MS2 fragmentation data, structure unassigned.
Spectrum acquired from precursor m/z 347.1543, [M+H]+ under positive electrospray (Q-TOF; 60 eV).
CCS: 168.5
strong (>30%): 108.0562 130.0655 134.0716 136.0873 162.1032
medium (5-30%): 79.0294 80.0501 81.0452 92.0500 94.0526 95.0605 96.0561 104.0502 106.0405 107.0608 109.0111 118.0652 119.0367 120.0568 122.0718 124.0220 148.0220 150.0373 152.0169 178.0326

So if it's [M+H]+, the molecule itself is 347.1543 - 1.0073 = 346.1470 Da.
Accurate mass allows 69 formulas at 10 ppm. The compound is C17H22N4O2S (+2.0 ppm, 9 rings plus double bonds).
The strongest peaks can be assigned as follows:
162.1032 C9H12N3+, loss of C8H11NO2S
136.0873 C7H10N3+, loss of C10H13NO2S
134.0716 C7H8N3+, loss of C10H15NO2S
130.0655 C9H8N+, loss of C8H15N3O2S
120.0568 C6H6N3+, loss of C11H17NO2S
109.0111 C6H5S+, loss of C11H18N4O2
108.0562 C5H6N3+, loss of C12H17NO2S
107.0608 C6H7N2+, loss of C11H16N2O2S
106.0405 C5H4N3+, loss of C12H19NO2S
Interpreted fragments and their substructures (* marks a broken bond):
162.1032 *CCCN(CC*)c1cccnn1
Everything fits c1cnnc(N2CCCN(c3ccccc3S(=O)(=O)CC)CC2)c1, a C17H22N4O2S molecule.
